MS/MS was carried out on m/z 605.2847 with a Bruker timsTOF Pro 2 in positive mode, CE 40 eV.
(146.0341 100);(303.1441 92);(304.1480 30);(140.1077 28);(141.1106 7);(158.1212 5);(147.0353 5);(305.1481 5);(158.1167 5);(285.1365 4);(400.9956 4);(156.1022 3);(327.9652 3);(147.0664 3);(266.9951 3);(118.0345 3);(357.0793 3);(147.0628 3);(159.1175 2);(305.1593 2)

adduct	[2M+H]+
neutral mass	302.1379
formula	C15H18N4O3
smiles	O=C(O)CCC1CCCCN1C(=O)c1ccc2[nH]nnc2c1
